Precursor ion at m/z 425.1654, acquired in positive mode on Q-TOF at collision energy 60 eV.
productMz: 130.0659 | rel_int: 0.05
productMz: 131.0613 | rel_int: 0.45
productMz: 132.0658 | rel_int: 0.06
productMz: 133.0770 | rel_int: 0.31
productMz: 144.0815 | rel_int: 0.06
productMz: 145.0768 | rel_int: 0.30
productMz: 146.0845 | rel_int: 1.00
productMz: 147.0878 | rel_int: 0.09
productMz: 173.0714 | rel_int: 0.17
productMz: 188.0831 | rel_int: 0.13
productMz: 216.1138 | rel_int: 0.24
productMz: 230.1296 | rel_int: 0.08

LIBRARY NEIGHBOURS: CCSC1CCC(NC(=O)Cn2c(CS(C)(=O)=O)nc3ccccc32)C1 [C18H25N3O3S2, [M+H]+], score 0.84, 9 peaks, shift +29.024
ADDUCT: [M+H]+
CANDIDATE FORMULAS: C13H26FN8O3PS (+2.6 ppm), C22H24N4O3S (+2.9 ppm), C26H26ClFO2 (-5.7 ppm), C20H23F3N4OS (+8.6 ppm); 191 CHNOPSFCl formulas within 10 ppm
FORMULA: C22H24N4O3S
FRAGMENTS: 146.0845 C9H10N2+, 133.0770 C8H9N2+, 131.0613 C8H7N2+
SMILES: CS(=O)(=O)Cc1nc2ccccc2n1CC(=O)NCCCn1ccc2ccccc21
NAME: N-[3-(1H-indol-1-yl)propyl]-2-[2-(methanesulfonylmethyl)-1H-1,3-benzodiazol-1-yl]acetamide
